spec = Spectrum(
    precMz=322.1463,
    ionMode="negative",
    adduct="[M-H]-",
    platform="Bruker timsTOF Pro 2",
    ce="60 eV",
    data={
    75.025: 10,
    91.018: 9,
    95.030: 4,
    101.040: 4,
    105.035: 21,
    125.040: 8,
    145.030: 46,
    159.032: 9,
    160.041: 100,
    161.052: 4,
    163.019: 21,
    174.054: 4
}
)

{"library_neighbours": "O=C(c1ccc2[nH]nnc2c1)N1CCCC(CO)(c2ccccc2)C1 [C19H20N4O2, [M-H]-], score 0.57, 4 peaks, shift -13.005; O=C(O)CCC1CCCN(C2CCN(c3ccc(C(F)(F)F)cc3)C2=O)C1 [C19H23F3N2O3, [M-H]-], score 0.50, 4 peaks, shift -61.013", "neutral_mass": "323.1533", "candidate_formulas": "C17H22FNO4 (+0.9 ppm), C13H21N7OS (+2.3 ppm), C12H23ClFN5O2 (+3.5 ppm), C8H21F4N7S (+6.3 ppm), C15H22ClN5O (+7.1 ppm); 31 CHNOPSFCl formulas within 10 ppm", "formula": "C17H22FNO4", "rdbe": "7", "name": "2-{1-[3-(2-fluoro-3-methoxyphenyl)propanoyl]piperidin-4-yl}acetic acid", "smiles": "c1(OC)cccc(CCC(=O)N2CCC(CC(=O)O)CC2)c1F"}
